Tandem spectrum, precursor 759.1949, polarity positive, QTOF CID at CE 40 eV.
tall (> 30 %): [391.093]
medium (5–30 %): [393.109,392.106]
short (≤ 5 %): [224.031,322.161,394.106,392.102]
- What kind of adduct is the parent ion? [2M+Na]+
- Chemical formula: C16H20N2O6S
- Structure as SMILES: O=C(O)CC1CN(C(=O)c2ccc(N3CCCS3(=O)=O)cc2)CCO1
